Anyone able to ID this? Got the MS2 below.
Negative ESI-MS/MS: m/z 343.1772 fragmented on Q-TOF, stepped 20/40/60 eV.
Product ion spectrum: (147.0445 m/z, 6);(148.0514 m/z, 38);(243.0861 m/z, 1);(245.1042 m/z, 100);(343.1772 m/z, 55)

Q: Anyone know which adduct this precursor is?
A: [M-H]-
Q: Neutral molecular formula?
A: C18H24N4O3
Q: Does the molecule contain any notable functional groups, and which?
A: amide; benzene ring; pyrrolidine; imidazole
Q: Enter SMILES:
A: CC(C)(C)CC(=O)N1CCCC1C(=O)Nc1ccc2[nH]c(=O)[nH]c2c1
